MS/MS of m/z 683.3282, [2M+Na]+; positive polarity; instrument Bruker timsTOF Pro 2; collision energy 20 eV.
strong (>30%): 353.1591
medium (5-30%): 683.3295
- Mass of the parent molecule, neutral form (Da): 330.1692
- Determine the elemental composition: C17H22N4O3
